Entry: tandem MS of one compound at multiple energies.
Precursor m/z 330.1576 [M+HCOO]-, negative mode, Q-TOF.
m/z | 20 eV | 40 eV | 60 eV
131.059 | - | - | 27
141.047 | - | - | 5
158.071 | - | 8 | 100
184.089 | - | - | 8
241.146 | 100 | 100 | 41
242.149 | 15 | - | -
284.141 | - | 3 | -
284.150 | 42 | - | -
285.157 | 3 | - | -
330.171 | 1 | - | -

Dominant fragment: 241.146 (C14H17N4-) at low energy, 158.071 (C9H8N3-) at high energy.
Which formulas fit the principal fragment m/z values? 284.150 C15H18N5O-; 241.146 C14H17N4-; 158.071 C9H8N3-. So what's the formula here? C15H19N5O. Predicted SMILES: Cc1cccc2c(NC3CCCN(C(N)=O)C3)ncnc12.
